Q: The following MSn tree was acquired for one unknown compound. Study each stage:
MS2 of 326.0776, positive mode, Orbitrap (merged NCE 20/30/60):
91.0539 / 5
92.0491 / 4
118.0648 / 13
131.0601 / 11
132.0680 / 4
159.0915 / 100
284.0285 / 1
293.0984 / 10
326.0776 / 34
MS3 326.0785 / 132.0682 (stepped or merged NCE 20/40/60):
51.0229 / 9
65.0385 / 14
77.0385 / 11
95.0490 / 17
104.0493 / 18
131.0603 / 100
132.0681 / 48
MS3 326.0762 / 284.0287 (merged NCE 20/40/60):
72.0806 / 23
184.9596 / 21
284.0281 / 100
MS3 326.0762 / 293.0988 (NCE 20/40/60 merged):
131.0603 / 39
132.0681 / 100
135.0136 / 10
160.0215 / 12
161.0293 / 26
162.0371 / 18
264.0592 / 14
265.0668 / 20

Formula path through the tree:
C17H16N3S2+, minus C9H8NS2 gives C8H8N2+
C17H16N3S2+, minus H10S gives C17H6N3S+
C17H16N3S2+, minus HS gives C17H15N3S+
Which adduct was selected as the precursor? [M+H]+. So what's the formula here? C17H15N3S2. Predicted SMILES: CCn1c(CSc2nc3ccccc3s2)nc2ccccc21.
